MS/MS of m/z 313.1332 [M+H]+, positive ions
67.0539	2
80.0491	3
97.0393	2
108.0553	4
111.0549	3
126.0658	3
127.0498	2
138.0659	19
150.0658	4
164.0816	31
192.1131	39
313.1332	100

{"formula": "C13H20N4O3S", "fragments": "192.1131 C10H14N3O+, 164.0816 C8H10N3O+, 150.0658 C7H8N3O+, 138.0659 C6H8N3O+, 126.0658 C5H8N3O+, 111.0549 C5H7N2O+, 108.0553 C5H6N3+", "smiles": "COc1nccnc1N1CCCC(NS(=O)(=O)C2CC2)C1", "instrument": "Orbitrap ID-X", "collision_energy": "NCE 15/20/30/60 merged"}
